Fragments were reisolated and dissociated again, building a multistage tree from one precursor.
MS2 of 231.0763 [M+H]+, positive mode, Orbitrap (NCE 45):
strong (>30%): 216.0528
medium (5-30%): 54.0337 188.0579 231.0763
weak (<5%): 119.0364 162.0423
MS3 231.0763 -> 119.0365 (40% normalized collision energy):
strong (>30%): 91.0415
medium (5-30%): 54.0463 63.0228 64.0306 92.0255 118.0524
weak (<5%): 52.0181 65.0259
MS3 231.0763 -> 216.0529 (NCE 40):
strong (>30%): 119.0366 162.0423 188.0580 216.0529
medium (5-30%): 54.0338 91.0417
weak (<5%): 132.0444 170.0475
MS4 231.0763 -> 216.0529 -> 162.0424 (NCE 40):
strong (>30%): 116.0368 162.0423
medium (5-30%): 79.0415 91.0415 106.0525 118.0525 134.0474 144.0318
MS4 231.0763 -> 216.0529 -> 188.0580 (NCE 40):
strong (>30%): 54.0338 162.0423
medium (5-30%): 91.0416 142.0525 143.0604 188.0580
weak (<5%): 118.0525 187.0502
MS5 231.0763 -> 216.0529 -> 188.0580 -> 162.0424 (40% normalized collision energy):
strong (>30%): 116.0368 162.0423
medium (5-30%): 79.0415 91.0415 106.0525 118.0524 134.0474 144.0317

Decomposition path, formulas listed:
C12H11N2O3+ -(CH3)-> C11H8N2O3+ -(C3H2O)-> C8H6N2O2+
C12H11N2O3+ -(CH3)-> C11H8N2O3+ -(CO)-> C10H8N2O2+ -(C2H2)-> C8H6N2O2+
FORMULA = C12H10N2O3
SMILES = COc1ccccc1-c1ncc(C(=O)O)cn1
